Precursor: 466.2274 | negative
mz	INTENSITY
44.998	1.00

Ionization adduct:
[M+HCOO]-
Possible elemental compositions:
C12H31F3N9O2P (+0.4 ppm), C23H35NO4S (+1.2 ppm), C26H32ClN3 (+1.7 ppm), C19H35NO9 (-4.7 ppm); 35 CHNOPSFCl formulas within 5 ppm
Give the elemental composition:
C23H35NO4S
Assigned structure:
CCCCC1CCC(C(=O)N(Cc2ccc(OC)cc2)C2CCS(=O)(=O)C2)CC1
Instrument:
Orbitrap ID-X
CE:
NCE 15/20/60 merged
